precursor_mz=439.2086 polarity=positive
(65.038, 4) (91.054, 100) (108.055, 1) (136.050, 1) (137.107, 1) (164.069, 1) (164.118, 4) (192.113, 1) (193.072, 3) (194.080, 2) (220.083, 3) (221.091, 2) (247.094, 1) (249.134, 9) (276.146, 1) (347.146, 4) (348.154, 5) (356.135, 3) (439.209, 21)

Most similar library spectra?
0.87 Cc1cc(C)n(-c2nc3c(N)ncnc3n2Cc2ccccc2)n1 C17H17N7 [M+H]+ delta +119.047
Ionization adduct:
[M+H]+
Write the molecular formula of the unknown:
C22H26N6O4
Notes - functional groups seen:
ester, benzene ring, imidazole, pyrimidine
Annotation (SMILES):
Cn1c(=O)c2c(nc3n2CC(C(C)(C)C)=NN3CC(=O)OCc2ccccc2)n(C)c1=O
Instrument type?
Orbitrap ID-X
Energy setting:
NCE 20/30/60 merged
